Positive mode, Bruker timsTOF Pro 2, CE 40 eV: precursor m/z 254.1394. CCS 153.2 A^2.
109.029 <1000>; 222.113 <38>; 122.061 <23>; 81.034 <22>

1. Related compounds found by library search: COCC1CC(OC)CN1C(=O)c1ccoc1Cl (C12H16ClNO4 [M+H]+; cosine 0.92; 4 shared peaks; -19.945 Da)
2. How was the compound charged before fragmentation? [M+H]+
3. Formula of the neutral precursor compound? C13H19NO4
4. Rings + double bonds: 5
5. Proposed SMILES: COCC1CC(OC)CN1C(=O)c1occc1C
